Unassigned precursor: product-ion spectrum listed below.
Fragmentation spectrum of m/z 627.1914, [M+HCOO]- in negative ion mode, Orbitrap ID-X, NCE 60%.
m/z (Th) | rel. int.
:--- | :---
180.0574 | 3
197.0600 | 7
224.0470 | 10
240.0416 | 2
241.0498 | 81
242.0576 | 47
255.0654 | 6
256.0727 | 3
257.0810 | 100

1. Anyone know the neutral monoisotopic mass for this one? 582.1949
2. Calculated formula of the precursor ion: C28H35O16-
3. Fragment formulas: 257.0810 C15H13O4-; 242.0576 C14H10O4-; 241.0498 C14H9O4-
4. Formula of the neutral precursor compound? C27H34O14
5. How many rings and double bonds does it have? 11
6. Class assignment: Phenylpropanoids and polyketides > Stilbenes
7. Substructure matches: phenol; alcohol; methoxy; glycoside; benzene ring
8. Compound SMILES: COc1cc(C=Cc2cc(O)cc(OC3OC(CO)C(O)C(O)C3O)c2)ccc1OC1OC(CO)C(O)C(O)C1O
9. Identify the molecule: Gnetifolin K
